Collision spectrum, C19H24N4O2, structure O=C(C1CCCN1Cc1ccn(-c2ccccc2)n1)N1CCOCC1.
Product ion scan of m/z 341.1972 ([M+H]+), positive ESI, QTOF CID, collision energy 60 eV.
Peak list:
# m/z|Rel. Int. (%)
157.077|100.0
130.066|28.9
117.058|19.1
116.051|13.0
77.040|7.1
103.055|5.7
156.069|5.0
128.050|3.1
Ion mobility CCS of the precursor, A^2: 178.9
